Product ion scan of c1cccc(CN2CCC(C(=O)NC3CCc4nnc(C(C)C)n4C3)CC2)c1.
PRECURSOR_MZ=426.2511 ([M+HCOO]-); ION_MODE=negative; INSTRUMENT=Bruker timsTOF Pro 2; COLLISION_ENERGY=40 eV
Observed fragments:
STRONG [30-100%]: 380.248 [C22H30N5O-]; 217.135 [C13H17N2O-] | MEDIUM [5-30%]: 179.130 [C9H15N4-]; 381.245; 162.103 [C9H12N3-]; 124.087 [C6H10N3-]
